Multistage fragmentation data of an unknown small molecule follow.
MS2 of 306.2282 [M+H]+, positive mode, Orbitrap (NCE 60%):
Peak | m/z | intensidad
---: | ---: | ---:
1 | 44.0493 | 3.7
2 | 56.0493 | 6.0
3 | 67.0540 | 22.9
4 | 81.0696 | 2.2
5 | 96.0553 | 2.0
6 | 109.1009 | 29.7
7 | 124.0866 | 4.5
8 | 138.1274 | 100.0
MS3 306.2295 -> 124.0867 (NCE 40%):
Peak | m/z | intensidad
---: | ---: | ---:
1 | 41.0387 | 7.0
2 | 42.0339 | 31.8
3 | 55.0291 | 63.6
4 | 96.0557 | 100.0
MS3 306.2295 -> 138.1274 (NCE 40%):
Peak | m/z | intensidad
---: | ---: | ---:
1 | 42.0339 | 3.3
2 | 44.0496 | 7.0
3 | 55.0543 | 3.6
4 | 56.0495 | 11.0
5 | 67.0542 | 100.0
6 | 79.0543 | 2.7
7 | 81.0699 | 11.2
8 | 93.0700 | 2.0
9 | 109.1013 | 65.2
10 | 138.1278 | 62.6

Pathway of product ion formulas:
C16H28N5O+ -(C10H18N2O)-> C6H10N3+
C16H28N5O+ -(C7H12N4O)-> C9H16N+
FORMULA	C16H27N5O
SMILES	CCn1nc(C)c(CNC(=O)C2NCCC3CCCCC32)n1
